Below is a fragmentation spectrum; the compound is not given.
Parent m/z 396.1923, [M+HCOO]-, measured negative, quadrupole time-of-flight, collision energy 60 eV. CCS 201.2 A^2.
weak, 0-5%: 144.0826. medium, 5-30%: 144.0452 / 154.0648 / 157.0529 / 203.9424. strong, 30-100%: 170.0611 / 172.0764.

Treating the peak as [M+HCOO]- leaves a neutral of 396.1923 - 44.9982 = 351.1941 Da.
formula_candidates=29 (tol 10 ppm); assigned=C21H25N3O2; error=-1.7 ppm; rdbe=11
Formulas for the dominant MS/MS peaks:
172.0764 C11H10NO-, loss of C11H16N2O3
170.0611 C11H8NO-, loss of C11H18N2O3
157.0529 C10H7NO-, loss of C12H19N2O3
154.0648 C11H8N-, loss of C11H18N2O4
144.0452 C9H6NO-, loss of C13H20N2O3
All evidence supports C21H25N3O2 with the connectivity CCCC(C(=O)NC(C)c1ccc2c(c1)CCC(=O)N2)c1ccccn1.
